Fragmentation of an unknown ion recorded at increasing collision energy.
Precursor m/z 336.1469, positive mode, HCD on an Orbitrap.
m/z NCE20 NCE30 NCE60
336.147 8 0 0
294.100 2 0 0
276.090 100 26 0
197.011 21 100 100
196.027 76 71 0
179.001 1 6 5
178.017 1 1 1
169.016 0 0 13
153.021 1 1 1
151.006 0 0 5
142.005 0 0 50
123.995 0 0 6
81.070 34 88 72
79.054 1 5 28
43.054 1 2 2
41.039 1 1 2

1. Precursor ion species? [M+H]+
2. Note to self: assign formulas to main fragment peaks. 276.090 C14H15ClN3O+, 196.027 C8H7ClN3O+, 81.070 C6H9+, 79.054 C6H7+
3. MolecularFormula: C17H22ClN3O2
4. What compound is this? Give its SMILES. CC(C)OC1CCC(NC(=O)c2ncc3cc(Cl)ccn23)CC1
5. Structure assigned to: 7-chloro-N-[4-(propan-2-yloxy)cyclohexyl]imidazo[1,5-a]pyridine-3-carboxamide
